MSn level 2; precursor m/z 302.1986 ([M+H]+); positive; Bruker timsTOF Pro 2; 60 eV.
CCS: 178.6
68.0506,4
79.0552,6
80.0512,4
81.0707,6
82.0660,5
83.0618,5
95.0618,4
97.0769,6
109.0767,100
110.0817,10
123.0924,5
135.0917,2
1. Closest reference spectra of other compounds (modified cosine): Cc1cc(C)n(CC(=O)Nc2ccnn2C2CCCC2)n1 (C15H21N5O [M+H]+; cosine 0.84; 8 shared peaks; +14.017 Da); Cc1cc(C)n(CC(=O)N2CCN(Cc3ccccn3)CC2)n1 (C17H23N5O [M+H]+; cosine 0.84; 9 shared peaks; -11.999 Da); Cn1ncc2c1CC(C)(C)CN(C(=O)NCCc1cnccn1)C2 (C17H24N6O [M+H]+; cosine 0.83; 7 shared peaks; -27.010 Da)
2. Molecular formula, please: C16H23N5O
3. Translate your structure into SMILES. C1CCCCC1c1nn(C)cc1CNc1cc(OC)ncn1
